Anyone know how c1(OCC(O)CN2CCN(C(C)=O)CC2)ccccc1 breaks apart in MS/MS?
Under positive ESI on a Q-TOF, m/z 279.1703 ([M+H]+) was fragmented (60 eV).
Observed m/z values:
**dominant** 70.065 [C4H8N+],77.039 [C6H5+]
**intermediate** 79.054 [C6H7+],82.066 [C5H8N+],83.061 [C4H7N2+],84.069 [C4H8N2+],85.075 [C4H9N2+],97.076 [C5H9N2+],99.092 [C5H11N2+],103.055 [C8H7+],105.071 [C8H9+],112.076 [C6H10NO+]
